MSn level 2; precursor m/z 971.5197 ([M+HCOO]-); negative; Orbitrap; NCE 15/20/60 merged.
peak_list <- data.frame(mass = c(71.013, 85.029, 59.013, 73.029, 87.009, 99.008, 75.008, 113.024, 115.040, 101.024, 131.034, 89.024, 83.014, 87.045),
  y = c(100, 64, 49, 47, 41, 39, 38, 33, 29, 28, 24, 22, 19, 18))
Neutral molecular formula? C48H78O17
Class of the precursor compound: Lipids and lipid-like molecules > Prenol lipids > Terpene glycosides
SMILES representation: CC1OC(OC2C(OC3C(OC4CCC5(C)C(CCC6(C)C5CC=C5C7CC(C)(C)CC(O)C7(C)CCC56C)C4(C)C)OC(C(=O)O)C(O)C3O)OC(CO)C(O)C2O)C(O)C(O)C1O
